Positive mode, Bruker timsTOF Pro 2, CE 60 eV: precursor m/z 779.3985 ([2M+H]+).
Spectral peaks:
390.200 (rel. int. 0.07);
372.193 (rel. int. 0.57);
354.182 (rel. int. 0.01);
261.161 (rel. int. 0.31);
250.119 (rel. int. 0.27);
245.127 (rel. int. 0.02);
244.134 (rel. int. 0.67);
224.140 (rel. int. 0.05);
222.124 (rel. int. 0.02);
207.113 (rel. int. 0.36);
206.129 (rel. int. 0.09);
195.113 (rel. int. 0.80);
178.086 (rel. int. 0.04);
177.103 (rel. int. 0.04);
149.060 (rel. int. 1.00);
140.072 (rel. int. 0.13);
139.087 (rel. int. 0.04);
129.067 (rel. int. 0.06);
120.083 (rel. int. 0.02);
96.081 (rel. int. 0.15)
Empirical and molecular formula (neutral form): C20H27N3O5
Structure, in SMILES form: O=C1NCCC1C(=O)NCC1(O)CCN(C(=O)c2occ3c2CCCC3)CC1
